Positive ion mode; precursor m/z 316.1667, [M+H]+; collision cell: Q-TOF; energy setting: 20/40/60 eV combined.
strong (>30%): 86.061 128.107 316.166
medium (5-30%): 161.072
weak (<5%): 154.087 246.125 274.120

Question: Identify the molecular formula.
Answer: C17H21N3O3
Question: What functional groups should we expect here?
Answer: tertiary amine, benzene ring, morpholine
Question: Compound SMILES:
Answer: CC(C)N1CCOC(c2nc(-c3ccc4c(c3)CCO4)no2)C1
